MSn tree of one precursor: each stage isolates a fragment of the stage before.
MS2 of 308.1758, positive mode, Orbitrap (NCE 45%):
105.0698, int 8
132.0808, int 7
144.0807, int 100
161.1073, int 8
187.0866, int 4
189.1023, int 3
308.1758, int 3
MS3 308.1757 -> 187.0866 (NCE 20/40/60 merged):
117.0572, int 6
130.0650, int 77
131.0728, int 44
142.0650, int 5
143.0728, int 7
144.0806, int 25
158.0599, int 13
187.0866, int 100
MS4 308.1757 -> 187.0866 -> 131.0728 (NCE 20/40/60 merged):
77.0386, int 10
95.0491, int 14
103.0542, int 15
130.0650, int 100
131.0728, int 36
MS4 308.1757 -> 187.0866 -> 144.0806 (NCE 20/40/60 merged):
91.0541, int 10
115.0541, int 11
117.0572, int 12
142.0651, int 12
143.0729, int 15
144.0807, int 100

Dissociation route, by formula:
C19H22N3O+ -(C8H11N)-> C11H11N2O+ -(C2H2NO)-> C9H9N+
C19H22N3O+ -(C8H11N)-> C11H11N2O+ -(CHNO)-> C10H10N+
Q: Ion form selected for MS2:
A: [M+H]+
Q: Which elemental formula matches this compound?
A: C19H21N3O
Q: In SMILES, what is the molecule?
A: CC(NC(=O)N1CCC2Cc3ncccc3C21)c1ccccc1
